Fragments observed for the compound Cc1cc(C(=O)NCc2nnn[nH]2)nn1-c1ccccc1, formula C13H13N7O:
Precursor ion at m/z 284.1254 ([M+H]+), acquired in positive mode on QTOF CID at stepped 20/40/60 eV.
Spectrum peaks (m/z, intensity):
185.0718 100 "C11H9N2O+"
142.0535 22 "C9H6N2+"
89.0391 7
116.0503 7
184.0877 5 "C11H10N3+"
130.0661 5
115.0424 4
284.1266 3 "C13H14N7O+"
214.0987 3 "C12H12N3O+"
77.0387 3 "C6H5+"
